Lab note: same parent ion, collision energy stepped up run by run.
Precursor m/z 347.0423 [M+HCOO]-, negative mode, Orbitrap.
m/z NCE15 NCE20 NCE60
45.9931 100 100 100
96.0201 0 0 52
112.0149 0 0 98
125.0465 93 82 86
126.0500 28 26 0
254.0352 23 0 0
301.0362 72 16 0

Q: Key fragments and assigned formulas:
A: 301.0362 C8H6F5N4O3-, 254.0352 C8H5F5N3O-, 125.0465 C4H5N4O-, 112.0149 C3H2N3O2-, 96.0201 C3H2N3O-, 45.9931 NO2-
Q: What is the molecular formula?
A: C8H7F5N4O3
Q: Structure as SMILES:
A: O=C(Cn1ccnc1[N+](=O)[O-])NCC(F)(F)C(F)(F)F
Q: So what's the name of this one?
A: EF-5
